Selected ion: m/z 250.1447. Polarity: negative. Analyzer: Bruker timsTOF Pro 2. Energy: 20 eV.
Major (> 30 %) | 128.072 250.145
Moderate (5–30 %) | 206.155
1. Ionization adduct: [M-H]-
2. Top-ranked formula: C14H21NO3
3. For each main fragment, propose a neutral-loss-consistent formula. 206.155 C13H20NO-, 128.072 C6H10NO2-
4. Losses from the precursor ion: CO2 (carbon dioxide) to 206.155
5. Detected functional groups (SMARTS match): carboxylic acid, amide, piperidine
6. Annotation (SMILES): O=C(O)C1CCCN(C(=O)C=C2CCCCC2)C1
